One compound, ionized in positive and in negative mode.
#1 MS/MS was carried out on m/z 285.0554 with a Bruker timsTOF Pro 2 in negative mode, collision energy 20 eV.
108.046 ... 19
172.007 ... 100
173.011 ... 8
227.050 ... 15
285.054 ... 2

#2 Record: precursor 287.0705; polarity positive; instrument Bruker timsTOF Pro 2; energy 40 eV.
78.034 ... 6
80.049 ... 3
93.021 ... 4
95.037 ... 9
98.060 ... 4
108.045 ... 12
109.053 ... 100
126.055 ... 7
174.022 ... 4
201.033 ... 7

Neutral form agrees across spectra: 286.0627 from 285.0554 as [M-H]-, 286.0632 from 287.0705 as [M+H]+.
Neutral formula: C11H14N2O5S
Q: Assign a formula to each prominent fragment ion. from the [M+H]+ precursor, 201.033 C7H9N2O3S+, 109.053 C6H7NO+, 108.045 C6H6NO+, 95.037 C5H5NO+, 78.034 C5H4N+
Assigned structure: S(=O)(=O)(c1ccc(OC)nc1)N(CC=C)CC(=O)O
